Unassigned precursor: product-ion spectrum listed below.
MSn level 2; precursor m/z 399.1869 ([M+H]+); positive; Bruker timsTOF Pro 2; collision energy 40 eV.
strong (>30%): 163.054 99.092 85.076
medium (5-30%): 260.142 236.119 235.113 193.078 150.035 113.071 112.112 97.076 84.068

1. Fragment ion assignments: 260.142 C11H22N3O2S+, 236.119 C12H15FN3O+, 193.078 C10H10FN2O+, 150.035 C8H5FNO+, 113.071 C5H9N2O+, 99.092 C5H11N2+, 97.076 C5H9N2+, 85.076 C4H9N2+
2. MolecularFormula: C18H27FN4O3S
3. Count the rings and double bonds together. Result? 7
4. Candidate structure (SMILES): O=C(CN1CCN(S(=O)(=O)N2CCCCCC2)CC1)Nc1ccc(F)cc1
